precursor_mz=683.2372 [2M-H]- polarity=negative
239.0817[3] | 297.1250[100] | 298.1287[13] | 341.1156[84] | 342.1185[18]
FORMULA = C18H18N2O5
FRAGMENTS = 341.1156 C18H17N2O5-, 297.1250 C17H17N2O3-
SMILES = O=C(O)CC1COCCN1C(=O)c1ccc(Oc2ccccc2)nc1
INSTRUMENT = Bruker timsTOF Pro 2
COLLISION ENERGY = 40 eV
CCS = 248.3
